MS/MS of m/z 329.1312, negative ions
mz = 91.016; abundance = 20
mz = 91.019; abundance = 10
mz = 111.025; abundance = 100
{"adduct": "[M-H]-", "neutral_mass": "330.1380", "candidate_formulas": "C18H19FN2O3 (+1.5 ppm), C11H27N2O5PS (+2.0 ppm), C12H21F3N2O5 (-5.4 ppm), C13H19F5N2O2 (+5.5 ppm), C16H18F4N2O (+8.9 ppm); 57 CHNOPSFCl formulas within 10 ppm", "formula": "C18H19FN2O3", "fragments": "111.025 C6H4FO-; 91.019 C6H3O-", "smiles": "O=C(Nc1cccc(CN2CCOCC2)c1)c1c(O)cccc1F", "instrument": "Bruker timsTOF Pro 2", "collision_energy": "60 eV", "ccs": "197.0"}
